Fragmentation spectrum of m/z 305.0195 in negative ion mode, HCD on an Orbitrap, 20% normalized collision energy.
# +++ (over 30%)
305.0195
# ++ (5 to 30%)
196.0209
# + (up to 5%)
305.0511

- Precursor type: [M-H]-
- State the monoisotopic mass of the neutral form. 306.0275
- Proposed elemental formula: C14H8F2N2O2S
- Structure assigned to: 3,5-DIFLUORO-N-[3-(THIOPHEN-2-YL)-1,2-OXAZOL-5-YL]BENZAMIDE
- Proposed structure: O=C(Nc1cc(-c2cccs2)no1)c1cc(F)cc(F)c1
